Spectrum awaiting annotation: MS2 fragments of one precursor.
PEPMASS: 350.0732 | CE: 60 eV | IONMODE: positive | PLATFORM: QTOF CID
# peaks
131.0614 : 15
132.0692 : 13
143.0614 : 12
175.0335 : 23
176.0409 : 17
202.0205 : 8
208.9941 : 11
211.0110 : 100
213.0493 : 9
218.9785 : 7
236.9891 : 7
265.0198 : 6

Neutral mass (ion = [M+H]+): 350.0732 - 1.0073 = 349.0659 Da.
How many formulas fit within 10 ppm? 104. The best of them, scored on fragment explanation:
C13H11N5O7 +0.2 ppm, 100%
C16H16ClN3O2S +2.1 ppm, 100%
C15H16N3O3PS +2.6 ppm, 100%
C15H18Cl2FNO3 +3.3 ppm, 97%
Although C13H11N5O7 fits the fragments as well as C16H16ClN3O2S does, the formula is C16H16ClN3O2S (+2.1 ppm, RDBE 10).
So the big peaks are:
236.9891 C10H6ClN2OS+, loss of C6H11NO
218.9785 C10H4ClN2S+, loss of C6H13NO2
211.0110 C9H8ClN2S+, loss of C7H9NO2
208.9941 C9H6ClN2S+, loss of C7H11NO2
176.0409 C9H8N2S+, loss of C7H9ClNO2
Fragment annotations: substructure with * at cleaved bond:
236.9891 *C(=O)Nc1cccnc1-c1ccc(Cl)s1
211.0110 *Nc1cccnc1-c1ccc(Cl)s1
208.9941 *Nc1cccnc1-c1ccc(Cl)s1
176.0409 *Nc1cccnc1-c1ccc(*)s1
Matched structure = N-[2-(5-chlorothiophen-2-yl)pyridin-3-yl]-1-ethyl-5-oxopyrrolidine-3-carboxamide, C16H16ClN3O2S, C1(C(=O)Nc2cccnc2-c2ccc(Cl)s2)CC(=O)N(CC)C1
